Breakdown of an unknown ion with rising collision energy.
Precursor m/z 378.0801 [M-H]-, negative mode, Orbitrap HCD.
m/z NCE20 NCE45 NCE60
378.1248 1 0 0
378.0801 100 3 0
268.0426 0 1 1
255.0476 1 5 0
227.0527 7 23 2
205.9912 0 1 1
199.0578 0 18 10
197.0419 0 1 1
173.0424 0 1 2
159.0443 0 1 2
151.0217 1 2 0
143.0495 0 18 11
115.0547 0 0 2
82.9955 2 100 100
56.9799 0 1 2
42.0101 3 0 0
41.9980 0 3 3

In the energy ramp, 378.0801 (C21H16NO4S-) starts as the base peak and 82.9955 (C4H3S-) ends as it.
{"fragments": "227.0527 C14H11OS-, 199.0578 C13H11S-, 143.0495 C10H7O-, 82.9955 C4H3S-", "formula": "C21H17NO4S", "smiles": "c1cc(C(O)=C2C(=O)C(=O)N(Cc3ccco3)C2c2cccs2)ccc1C"}
